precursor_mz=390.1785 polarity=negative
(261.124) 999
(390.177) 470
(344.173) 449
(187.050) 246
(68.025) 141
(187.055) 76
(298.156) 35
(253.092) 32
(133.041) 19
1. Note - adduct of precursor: [M+HCOO]-
2. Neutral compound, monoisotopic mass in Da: 345.1801
3. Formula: C17H23N5O3
4. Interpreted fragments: 344.173 C17H22N5O3-; 261.124 C14H17N2O3-; 187.050 C10H7N2O2-; 68.025 C2H2N3-
5. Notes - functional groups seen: amide, alcohol, pyridine, pyrrolidine
6. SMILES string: CC(C)COc1ncccc1C(=O)N1CCC(O)(Cn2ccnn2)C1
7. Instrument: Bruker timsTOF Pro 2
8. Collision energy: 20 eV
9. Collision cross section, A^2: 202.9
